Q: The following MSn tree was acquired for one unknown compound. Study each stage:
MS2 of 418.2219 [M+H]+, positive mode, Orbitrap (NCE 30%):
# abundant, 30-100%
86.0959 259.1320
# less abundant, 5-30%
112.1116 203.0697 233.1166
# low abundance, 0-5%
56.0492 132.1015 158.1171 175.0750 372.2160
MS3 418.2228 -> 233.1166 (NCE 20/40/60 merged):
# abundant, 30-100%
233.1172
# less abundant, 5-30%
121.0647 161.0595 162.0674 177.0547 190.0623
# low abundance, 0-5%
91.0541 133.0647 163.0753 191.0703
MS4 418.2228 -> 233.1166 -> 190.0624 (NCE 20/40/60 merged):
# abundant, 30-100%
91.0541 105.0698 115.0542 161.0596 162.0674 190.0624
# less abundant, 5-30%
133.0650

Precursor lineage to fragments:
C23H32NO6+ -(C9H15NO3)-> C14H17O3+ -(C3H7)-> C11H10O3+
FORMULA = C23H31NO6
NAME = EiM07-16987
SMILES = CCCCc1cc(=O)oc2c(C)c(OC(C)C(=O)NC(CC(C)C)C(=O)O)ccc12
